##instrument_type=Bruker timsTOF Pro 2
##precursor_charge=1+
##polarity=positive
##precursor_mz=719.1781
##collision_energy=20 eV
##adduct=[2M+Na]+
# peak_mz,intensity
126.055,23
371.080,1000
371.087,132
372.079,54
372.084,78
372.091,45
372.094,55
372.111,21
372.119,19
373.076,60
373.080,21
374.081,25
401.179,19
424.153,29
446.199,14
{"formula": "C20H16N2O2S", "groups": "sulfonamide; benzene ring; pyridine", "smiles": "O=S(=O)(NCc1cccc2cccnc12)c1ccc2ccccc2c1"}
